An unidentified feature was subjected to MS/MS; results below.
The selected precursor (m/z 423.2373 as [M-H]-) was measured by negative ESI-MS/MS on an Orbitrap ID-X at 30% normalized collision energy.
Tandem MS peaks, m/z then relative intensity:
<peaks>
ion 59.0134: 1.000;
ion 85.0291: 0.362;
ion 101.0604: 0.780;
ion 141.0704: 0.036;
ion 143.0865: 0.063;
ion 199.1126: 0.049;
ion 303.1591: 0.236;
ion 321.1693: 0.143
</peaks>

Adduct [M-H]- -> M = 423.2373 + 1.0073 = 424.2446 Da
Even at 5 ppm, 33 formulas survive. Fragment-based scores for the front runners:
C18H38FN4O2PS +2.0 ppm, 99%
C19H32N6O5 +2.7 ppm, 100%
C17H29FN10O2 -3.1 ppm, 100%
C23H36O7 -3.6 ppm, 100%
C24H34F2O4 +4.9 ppm, 95%
Candidate C23H36O7 preferred (-3.6 ppm, RDBE 6); candidates such as C19H32N6O5 achieve the same coverage only with more heteroatom kinds.
Major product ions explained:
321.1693 C18H25O5-, loss of C5H10O2
303.1591 C18H23O4-, loss of C5H12O3
199.1126 C14H15O-, loss of C9H20O6
143.0865 C11H11-, loss of C12H24O7
141.0704 C11H9-, loss of C12H26O7
101.0604 C5H9O2-, loss of C18H26O5
85.0291 C4H5O2-, loss of C19H30O5
59.0134 C2H3O2-, loss of C21H32O5; acetate or sugar cross-ring ion
Which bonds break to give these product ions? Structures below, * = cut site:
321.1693 *C1CC(O)C=C2C=CC(C)C(CCC(O)CC(O)CC(=O)O)C21
101.0604 *OC(=O)C(C)CC
59.0134 *CC(=O)O
Family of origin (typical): Trichocomaceae
Structure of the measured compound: pravastatin, C23H36O7, CCC(C)C(=O)OC1CC(O)C=C2C=CC(C)C(CCC(O)CC(O)CC(=O)O)C21.
